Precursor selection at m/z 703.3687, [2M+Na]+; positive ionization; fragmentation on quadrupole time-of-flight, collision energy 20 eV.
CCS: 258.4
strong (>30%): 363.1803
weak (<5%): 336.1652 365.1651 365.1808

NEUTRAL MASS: 340.1899
FORMULA: C19H24N4O2
FRAGMENTS: 363.1803 C19H24N4NaO2+
